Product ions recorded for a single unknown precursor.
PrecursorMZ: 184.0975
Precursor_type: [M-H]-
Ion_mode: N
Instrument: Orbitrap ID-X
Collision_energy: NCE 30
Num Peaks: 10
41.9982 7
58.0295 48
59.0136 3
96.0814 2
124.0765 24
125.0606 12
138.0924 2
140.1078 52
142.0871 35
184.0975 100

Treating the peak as [M-H]- leaves a neutral of 184.0975 + 1.0073 = 185.1048 Da.
The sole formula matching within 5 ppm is C9H15NO3, at -2.3 ppm with RDBE 3.
Formulas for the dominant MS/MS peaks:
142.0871 C7H12NO2-, loss of ketene (C2H2O)
140.1078 C8H14NO-, loss of carbon dioxide (CO2)
125.0606 C7H9O2-, loss of C2H5NO
124.0765 C7H10NO-, loss of C2H4O2
58.0295 C2H4NO-, loss of C7H10O2
Fragments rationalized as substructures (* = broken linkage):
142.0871 *NC1CCC(C(=O)O)CC1
140.1078 *C1CCC(NC(C)=O)CC1
125.0606 *C1CCC(C(=O)O)CC1
58.0295 *NC(C)=O
The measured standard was 4-acetamidocyclohexane-1-carboxylic acid (C9H15NO3), SMILES CC(=O)NC1CCC(C(=O)O)CC1.
